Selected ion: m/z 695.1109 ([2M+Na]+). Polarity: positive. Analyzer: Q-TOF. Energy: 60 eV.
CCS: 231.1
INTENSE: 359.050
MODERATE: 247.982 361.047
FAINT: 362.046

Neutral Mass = 336.0602
Formula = C15H16N2O3S2
Smiles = O=C(O)C1CCCN(C(=O)Cc2csc(-c3cccs3)n2)C1
Name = 1-{2-[2-(thiophen-2-yl)-1,3-thiazol-4-yl]acetyl}piperidine-3-carboxylic acid
